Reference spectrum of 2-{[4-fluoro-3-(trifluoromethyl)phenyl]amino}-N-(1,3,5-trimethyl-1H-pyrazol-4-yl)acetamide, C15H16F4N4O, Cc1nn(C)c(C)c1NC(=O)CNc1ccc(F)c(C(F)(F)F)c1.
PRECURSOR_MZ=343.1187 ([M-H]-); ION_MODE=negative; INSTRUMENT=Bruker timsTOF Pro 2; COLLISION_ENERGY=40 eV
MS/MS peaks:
peakList <- data.frame(m_z = c(163.0181, 190.0287, 172.0378, 192.0446, 218.0230, 143.0118, 109.0642, 178.0284, 124.0887, 170.0217, 145.0267, 343.1222),
  height = c(100.0, 29.4, 16.4, 13.0, 12.4, 8.3, 6.5, 5.7, 5.3, 5.1, 4.2, 2.5))
CCS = 182.7
